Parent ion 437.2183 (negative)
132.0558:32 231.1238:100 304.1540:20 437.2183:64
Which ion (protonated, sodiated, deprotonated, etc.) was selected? [M-H]-. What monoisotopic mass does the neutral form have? 438.2267. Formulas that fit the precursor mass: C22H32F2N4OS (-2.1 ppm), C24H30N4O4 (-2.6 ppm), C20H34N6OS2 (+4.6 ppm); 59 CHNOPSFCl formulas within 5 ppm. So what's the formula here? C24H30N4O4. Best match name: N-(1H-1,3-BENZODIAZOL-2-YL)-2-[2-(3,4-DIETHOXYPHENYL)ACETAMIDO]PENTANAMIDE. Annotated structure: c1ccc2[nH]c(NC(=O)C(CCC)NC(=O)Cc3ccc(OCC)c(OCC)c3)nc2c1. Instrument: Orbitrap ID-X. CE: NCE 20.
